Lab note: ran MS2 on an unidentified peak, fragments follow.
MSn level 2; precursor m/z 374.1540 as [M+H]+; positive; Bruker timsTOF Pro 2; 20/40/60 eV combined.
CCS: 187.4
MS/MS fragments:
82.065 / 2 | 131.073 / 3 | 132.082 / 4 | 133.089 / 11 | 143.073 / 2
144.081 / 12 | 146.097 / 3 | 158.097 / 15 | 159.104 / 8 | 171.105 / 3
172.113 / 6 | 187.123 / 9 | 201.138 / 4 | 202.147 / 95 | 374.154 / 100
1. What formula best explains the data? C19H23N3O3S
2. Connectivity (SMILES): COc1ccc(S(=O)(=O)N2c3ccc(C)cc3C3CN(C)CCC32)cn1
